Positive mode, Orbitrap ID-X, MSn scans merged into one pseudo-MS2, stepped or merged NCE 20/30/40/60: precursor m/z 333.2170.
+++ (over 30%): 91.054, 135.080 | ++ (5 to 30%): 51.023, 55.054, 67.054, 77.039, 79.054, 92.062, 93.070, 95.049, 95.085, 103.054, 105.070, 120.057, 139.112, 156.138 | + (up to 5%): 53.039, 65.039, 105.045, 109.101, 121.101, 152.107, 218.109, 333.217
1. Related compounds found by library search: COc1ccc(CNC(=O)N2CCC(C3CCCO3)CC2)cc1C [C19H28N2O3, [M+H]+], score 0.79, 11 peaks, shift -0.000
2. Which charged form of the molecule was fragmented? [M+H]+
3. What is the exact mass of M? 332.2100
4. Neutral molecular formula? C19H28N2O3
5. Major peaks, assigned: 156.138 C9H18NO+, 135.080 C9H11O+, 103.054 C8H7+, 95.085 C7H11+, 95.049 C6H7O+, 91.054 C7H7+, 79.054 C6H7+, 77.039 C6H5+
6. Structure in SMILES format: COc1cc(CNC(=O)NC2CCCC23CCOCC3)ccc1C
